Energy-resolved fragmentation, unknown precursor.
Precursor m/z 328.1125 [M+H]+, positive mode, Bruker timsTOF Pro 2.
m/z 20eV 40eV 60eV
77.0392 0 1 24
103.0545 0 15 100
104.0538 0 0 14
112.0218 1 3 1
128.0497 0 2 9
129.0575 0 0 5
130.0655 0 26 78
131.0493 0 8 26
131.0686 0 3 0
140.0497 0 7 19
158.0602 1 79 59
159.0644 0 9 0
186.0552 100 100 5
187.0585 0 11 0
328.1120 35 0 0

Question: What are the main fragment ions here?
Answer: 186.0552 C11H8NO2+; 158.0602 C10H8NO+; 140.0497 C10H6N+; 130.0655 C9H8N+; 77.0392 C6H5+
Question: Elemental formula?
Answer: C17H17N3O2S
Question: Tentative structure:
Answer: c1ccoc1-c1ccc(C(=O)N(C)Cc2csc(C)n2)c(C)n1
